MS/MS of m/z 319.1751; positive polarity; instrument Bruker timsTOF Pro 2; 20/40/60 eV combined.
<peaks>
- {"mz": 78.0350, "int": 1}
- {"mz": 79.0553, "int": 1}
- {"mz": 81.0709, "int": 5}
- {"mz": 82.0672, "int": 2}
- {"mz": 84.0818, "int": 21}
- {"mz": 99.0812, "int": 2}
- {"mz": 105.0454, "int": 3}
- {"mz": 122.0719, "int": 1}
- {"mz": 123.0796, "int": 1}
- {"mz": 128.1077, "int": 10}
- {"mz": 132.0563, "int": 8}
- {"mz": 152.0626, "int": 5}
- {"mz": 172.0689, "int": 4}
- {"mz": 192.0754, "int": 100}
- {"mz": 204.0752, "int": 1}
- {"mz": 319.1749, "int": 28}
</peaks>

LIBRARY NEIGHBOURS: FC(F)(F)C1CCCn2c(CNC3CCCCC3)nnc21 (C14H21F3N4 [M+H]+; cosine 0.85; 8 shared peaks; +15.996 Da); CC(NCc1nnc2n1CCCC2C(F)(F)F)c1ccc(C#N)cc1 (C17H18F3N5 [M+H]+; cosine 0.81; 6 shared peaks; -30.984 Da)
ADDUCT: [M+H]+
NEUTRAL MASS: 318.1667
CANDIDATE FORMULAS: C14H21F3N4O (+3.4 ppm), C11H25F3N4OS (-7.2 ppm), C13H23FN4O4 (-7.9 ppm); 26 CHNOPSFCl formulas within 10 ppm
FORMULA: C14H21F3N4O
FRAGMENTS: 192.0754 C7H9F3N3+; 128.1077 C7H14NO+; 84.0818 C5H10N+; 81.0709 C6H9+
GROUPS: secondary amine; trifluoromethyl
NAME: N-{[8-(trifluoromethyl)-5H,6H,7H,8H-[1,2,4]triazolo[4,3-a]pyridin-3-yl]methyl}oxepan-4-amine
SMILES: FC(F)(F)C1CCCn2c(CNC3CCCOCC3)nnc21
